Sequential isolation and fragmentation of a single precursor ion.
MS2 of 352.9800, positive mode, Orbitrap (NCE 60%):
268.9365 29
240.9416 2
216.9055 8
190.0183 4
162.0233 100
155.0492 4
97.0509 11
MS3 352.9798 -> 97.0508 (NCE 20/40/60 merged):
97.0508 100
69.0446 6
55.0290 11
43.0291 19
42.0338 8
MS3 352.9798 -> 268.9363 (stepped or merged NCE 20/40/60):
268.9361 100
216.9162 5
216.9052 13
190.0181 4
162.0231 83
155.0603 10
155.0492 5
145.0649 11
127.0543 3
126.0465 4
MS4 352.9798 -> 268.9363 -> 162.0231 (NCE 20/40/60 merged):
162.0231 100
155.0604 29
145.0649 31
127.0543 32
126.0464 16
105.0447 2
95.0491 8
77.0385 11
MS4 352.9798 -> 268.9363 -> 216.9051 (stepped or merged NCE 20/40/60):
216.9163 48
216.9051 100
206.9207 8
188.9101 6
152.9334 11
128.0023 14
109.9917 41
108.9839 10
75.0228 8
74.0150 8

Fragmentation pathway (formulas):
C13H11BrClN4O+ -(C10H6BrClO)-> C3H5N4+
C13H11BrClN4O+ -(C2H4N4)-> C11H7BrClO+ -(CBrO)-> C10H7Cl+
C13H11BrClN4O+ -(C2H4N4)-> C11H7BrClO+ -(C4H4)-> C7H3BrClO+
Which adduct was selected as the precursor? [M+H]+. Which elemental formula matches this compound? C13H10BrClN4O. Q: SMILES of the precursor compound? Clc1cc(Br)ccc1-c1ccc(CNc2ncn[nH]2)o1.
